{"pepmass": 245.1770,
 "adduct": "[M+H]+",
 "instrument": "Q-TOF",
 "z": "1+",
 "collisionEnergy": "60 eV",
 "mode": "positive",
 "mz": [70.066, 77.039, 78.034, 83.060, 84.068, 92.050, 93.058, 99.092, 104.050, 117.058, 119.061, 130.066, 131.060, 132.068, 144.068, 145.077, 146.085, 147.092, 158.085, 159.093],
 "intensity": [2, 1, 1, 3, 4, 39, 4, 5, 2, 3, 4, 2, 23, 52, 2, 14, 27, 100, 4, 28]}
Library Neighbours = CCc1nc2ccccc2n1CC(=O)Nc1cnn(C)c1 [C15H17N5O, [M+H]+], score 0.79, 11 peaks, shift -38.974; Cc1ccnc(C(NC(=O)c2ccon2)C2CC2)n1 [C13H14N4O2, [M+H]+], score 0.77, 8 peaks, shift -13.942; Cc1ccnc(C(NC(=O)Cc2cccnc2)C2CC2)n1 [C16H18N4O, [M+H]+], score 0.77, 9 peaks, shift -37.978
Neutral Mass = 244.1688
Candidate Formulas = C11H21FN4O (-0.9 ppm), C13H25ClN2 (-3.7 ppm), C14H20N4 (+3.8 ppm), C13H24O4 (+9.3 ppm)
Formula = C14H20N4
Precursor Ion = C14H21N4+
Fragments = 159.093 C10H11N2+; 158.085 C10H10N2+; 147.092 C9H11N2+; 146.085 C9H10N2+; 145.077 C9H9N2+; 132.068 C8H8N2+; 131.060 C8H7N2+; 99.092 C5H11N2+
Smiles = Cc1ccn2c(CN3CCNCC3)c(C)nc2c1
